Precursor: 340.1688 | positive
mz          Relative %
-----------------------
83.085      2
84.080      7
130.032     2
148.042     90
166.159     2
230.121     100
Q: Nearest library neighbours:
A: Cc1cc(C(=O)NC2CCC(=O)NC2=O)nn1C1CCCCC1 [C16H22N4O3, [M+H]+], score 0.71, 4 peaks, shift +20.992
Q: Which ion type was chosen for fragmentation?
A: [M+H]+
Q: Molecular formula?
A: C16H25N3O3S
Q: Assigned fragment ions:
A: 230.121 C11H20NO2S+; 148.042 C5H10NO2S+; 84.080 C5H10N+
Q: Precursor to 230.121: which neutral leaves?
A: C5H6N2O
Q: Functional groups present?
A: sulfonamide; piperidine
Q: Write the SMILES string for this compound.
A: Cc1ccc(OC2CCCN(S(=O)(=O)C3CCCCC3)C2)nn1
Q: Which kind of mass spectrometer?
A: Orbitrap ID-X
Q: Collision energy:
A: NCE 20
